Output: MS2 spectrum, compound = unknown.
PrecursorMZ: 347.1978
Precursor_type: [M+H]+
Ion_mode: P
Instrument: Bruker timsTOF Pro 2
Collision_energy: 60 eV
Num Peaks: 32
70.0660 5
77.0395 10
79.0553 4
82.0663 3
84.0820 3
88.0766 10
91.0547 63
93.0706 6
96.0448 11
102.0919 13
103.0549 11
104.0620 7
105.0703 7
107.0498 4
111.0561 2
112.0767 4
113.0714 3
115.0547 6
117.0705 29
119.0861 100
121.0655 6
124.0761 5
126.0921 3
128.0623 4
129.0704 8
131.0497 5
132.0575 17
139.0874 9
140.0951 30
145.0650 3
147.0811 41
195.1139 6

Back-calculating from [M+H]+, 347.1978 - 1.0073 yields a neutral mass of 346.1905 Da.
Considering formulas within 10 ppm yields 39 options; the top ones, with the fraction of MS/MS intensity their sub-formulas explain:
C17H23FN6O -3.5 ppm, 94%
C19H26N2O4 +3.7 ppm, 93%
C14H24F2N6O2 -6.8 ppm, 91%
C15H28FN4O2P -8.3 ppm, 92%
Candidate C19H26N2O4 preferred (+3.7 ppm, RDBE 8); candidates such as C17H23FN6O achieve the same coverage only with more heteroatom kinds.
Candidate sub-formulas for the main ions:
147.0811 C10H11O+, loss of C9H16N2O3
140.0951 C7H12N2O+, loss of C12H15O3
132.0575 C9H8O+, loss of C10H19N2O3
119.0861 C9H11+, loss of C10H16N2O4
117.0705 C9H9+, loss of C10H18N2O4
103.0549 C8H7+, loss of C11H20N2O4
102.0919 C5H12NO+, loss of C14H15NO3
96.0448 C5H6NO+, loss of C14H21NO3
91.0547 C7H7+, loss of C12H20N2O4; benzyl/tropylium
Cleaved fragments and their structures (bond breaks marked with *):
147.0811 *C1CCc2cc(C)ccc2O1
140.0951 *CCN1CCCN(*)CC1=O
132.0575 *c1ccc2c(c1)CCC(*)O2
119.0861 *CCc1cc(C)ccc1*
Here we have 1-(2-methoxyethyl)-4-(6-methyl-3,4-dihydro-2H-1-benzopyran-2-carbonyl)-1,4-diazepan-2-one, C19H26N2O4, whose SMILES is COCCN1CCCN(C(=O)C2CCc3cc(C)ccc3O2)CC1=O.
Stereoisomers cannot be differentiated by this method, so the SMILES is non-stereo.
